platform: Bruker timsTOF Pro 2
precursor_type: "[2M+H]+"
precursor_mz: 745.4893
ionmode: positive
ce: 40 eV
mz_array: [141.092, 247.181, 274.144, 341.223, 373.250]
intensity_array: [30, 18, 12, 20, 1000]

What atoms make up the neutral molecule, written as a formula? C22H32N2O3. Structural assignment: COCCC1(C(=O)Nc2ccc(C(=O)N3CCC(C)CC3)cc2C)CCC1.
